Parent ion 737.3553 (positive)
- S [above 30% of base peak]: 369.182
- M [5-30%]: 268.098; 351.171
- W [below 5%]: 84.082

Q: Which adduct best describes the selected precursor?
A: [2M+H]+
Q: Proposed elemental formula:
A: C21H24N2O4
Q: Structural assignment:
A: Cc1cccc(OCC(=O)Nc2cccc(C(=O)N3CCCC(O)C3)c2)c1
Q: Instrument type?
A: Bruker timsTOF Pro 2
Q: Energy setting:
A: 40 eV
Q: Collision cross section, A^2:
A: 263.7
